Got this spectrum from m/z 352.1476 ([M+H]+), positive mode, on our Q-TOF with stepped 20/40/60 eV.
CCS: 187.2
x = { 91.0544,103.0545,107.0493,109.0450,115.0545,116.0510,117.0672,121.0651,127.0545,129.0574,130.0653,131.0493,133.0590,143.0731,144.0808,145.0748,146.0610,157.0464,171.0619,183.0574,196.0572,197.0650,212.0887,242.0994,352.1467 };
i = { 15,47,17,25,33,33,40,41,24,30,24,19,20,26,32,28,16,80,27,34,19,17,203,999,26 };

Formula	C17H19F2N3O3
Name	4-[(3-cyclopropyl-1,2,4-oxadiazol-5-yl)methyl]-2-[3-(difluoromethoxy)phenyl]morpholine
Smiles	c1(OC(F)F)cccc(C2CN(Cc3nc(C4CC4)no3)CCO2)c1
